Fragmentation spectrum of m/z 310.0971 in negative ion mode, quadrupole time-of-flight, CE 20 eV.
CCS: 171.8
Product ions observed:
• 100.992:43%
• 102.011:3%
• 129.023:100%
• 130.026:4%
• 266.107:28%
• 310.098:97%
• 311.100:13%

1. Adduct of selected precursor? [M-H]-
2. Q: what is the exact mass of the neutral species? 311.1037
3. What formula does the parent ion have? C14H17ClN3O3-
4. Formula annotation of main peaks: 266.107 C13H17ClN3O-, 129.023 C5H6ClN2-, 100.992 C3H2ClN2-
5. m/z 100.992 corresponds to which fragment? C3H2ClN2-
6. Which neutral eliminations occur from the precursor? CO2 (carbon dioxide) to 266.107
7. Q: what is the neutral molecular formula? C14H18ClN3O3
8. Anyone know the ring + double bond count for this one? 7
9. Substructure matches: carboxylic acid, amide, pyrrolidine, pyrazole, aryl chloride
10. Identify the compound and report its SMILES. CCn1ncc(Cl)c1C(=O)N1CC(C(=O)O)C(C2CC2)C1
